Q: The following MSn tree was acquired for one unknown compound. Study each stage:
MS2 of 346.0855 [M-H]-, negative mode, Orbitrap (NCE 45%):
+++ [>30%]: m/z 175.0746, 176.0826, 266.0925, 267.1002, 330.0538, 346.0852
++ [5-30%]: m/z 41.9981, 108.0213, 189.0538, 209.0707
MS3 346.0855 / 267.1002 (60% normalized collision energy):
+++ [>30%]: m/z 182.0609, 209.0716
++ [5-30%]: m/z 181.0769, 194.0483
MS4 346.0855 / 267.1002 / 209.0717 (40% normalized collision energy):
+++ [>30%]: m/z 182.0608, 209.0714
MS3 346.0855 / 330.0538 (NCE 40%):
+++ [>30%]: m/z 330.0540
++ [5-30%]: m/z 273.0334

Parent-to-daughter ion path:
C16H16N3O4S-, minus CH4 gives C15H12N3O4S-
Formula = C16H17N3O4S
Smiles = COc1ccccc1S(=O)(=O)Nc1ccc2c(c1)CN(C)C(=O)N2
Name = PFI-1
